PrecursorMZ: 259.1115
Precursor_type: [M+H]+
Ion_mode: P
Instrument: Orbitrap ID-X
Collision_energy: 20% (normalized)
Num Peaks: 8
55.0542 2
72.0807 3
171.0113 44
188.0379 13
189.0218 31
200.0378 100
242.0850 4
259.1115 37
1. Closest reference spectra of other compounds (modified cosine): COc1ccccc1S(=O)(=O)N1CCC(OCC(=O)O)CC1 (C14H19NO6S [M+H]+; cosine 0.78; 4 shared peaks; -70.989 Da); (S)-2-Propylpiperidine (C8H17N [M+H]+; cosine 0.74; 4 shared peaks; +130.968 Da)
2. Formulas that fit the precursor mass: C11H15F5O (-0.3 ppm), C11H18N2O3S (+1.6 ppm), C14H14F4 (+4.1 ppm); 12 CHNOPSFCl formulas within 5 ppm
3. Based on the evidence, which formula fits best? C11H18N2O3S
4. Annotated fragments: 242.0850 C11H16NO3S+, 200.0378 C8H10NO3S+, 188.0379 C7H10NO3S+, 171.0113 C7H7O3S+
5. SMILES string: COc1ccccc1S(=O)(=O)NCCC(C)N
